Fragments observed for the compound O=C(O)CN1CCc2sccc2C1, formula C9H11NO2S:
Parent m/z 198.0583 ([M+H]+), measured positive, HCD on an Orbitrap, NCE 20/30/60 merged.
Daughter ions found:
<mz_values>42.0337 60.0441 88.0389 111.0260 198.0584</mz_values>
<intensity_values>50 37 100 8 34</intensity_values>
